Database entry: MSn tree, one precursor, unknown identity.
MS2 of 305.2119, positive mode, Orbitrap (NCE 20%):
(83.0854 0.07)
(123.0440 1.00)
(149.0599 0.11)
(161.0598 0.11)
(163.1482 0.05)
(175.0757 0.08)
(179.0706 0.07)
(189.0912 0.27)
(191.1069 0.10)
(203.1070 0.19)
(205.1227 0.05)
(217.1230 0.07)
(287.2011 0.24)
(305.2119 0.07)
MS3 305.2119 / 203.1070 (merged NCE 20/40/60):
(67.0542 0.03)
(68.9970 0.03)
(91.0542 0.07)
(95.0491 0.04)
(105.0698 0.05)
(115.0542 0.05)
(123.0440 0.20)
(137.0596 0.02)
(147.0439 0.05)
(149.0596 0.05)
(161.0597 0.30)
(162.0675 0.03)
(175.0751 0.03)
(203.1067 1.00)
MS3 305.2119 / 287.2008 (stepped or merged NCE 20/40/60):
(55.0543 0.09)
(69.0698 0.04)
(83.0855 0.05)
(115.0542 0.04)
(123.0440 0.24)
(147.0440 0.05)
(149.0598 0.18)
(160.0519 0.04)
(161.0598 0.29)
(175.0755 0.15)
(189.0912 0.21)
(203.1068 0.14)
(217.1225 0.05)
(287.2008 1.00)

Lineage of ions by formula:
C19H29O3+, minus C6H14O gives C13H15O2+
C19H29O3+, minus H2O gives C19H27O2+
- Adduct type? [M+H-H2O]+
- Determine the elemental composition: C19H30O4
- Enter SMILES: CC(O)CCCCCCCCCC(=O)Cc1cc(O)cc(O)c1
- Library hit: 1-(3,5-dihydroxyphenyl)-12-hydroxytridecan-2-one
